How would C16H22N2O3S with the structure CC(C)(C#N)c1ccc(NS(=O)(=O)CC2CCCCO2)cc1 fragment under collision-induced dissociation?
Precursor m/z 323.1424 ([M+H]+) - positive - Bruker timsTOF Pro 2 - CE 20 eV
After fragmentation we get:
81.070  92 C6H9+
97.065  20 C6H9O+
134.097  33 C9H12N+
160.100  53 C10H12N2+
163.043  71 C6H11O3S+
207.060  26 C10H11N2OS+
296.132  100 C15H22NO3S+
323.142  45 C16H23N2O3S+
CCS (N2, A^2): 180.2
